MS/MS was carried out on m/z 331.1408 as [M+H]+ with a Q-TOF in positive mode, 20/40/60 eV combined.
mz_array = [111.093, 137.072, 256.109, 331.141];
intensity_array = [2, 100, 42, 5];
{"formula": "C16H18N4O4", "precursor_ion": "C16H19N4O4+", "fragments": "256.109 C14H14N3O2+; 137.072 C7H9N2O+", "neutral_losses": "C2H5NO2 (glycine) to 256.109", "groups": "carboxylic acid; amide; benzene ring; pyrazole", "smiles": "Cc1nn(C)c(C)c1C(=O)Nc1ccc(C(=O)NCC(=O)O)cc1", "name": "2-{[4-(1,3,5-trimethyl-1H-pyrazole-4-amido)phenyl]formamido}acetic acid"}
